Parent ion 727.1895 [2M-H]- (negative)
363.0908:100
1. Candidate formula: C16H14F2N4O4
2. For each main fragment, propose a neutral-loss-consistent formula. 363.0908 C16H13F2N4O4-
3. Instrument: Bruker timsTOF Pro 2
4. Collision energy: 20 eV
5. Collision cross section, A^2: 255.7
